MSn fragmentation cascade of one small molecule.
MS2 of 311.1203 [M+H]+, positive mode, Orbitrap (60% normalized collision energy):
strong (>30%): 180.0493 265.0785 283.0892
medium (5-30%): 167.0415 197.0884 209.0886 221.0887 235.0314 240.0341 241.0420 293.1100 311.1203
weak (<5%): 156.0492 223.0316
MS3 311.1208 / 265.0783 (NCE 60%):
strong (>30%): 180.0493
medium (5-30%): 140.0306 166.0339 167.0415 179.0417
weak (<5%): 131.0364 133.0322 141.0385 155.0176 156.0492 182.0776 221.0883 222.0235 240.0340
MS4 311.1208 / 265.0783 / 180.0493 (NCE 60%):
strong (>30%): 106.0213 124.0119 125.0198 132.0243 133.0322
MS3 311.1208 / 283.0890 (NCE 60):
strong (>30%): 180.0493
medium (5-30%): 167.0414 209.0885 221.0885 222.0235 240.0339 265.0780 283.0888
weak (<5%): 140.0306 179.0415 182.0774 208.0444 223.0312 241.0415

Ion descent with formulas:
C15H17F2N2O3+, minus C2H6O gives C13H11F2N2O2+
C15H17F2N2O3+, minus C2H4 gives C13H13F2N2O3+
{"formula": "C15H16F2N2O3", "smiles": "C(=O)(O)c1cn(CC)c2c(F)c(NCCC)c(F)cc2c1=O"}
